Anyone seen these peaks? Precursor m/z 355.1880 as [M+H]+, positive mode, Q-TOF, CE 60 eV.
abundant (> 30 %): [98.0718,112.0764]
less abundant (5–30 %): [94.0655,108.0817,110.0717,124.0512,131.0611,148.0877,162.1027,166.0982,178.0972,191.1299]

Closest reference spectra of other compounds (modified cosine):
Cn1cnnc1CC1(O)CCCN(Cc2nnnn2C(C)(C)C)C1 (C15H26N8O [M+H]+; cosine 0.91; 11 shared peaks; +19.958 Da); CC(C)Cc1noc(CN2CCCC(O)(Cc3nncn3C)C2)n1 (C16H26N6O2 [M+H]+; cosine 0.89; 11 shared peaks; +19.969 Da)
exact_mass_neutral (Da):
354.1804
Deduce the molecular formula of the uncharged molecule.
C18H22N6O2
Formula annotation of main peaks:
166.0982 C8H12N3O+; 112.0764 C6H10NO+; 98.0718 C4H8N3+
Substructures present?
alcohol, tertiary amine, benzene ring, piperidine
SMILES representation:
Cn1cnnc1CC1(O)CCCN(Cc2nc(-c3ccccc3)no2)C1
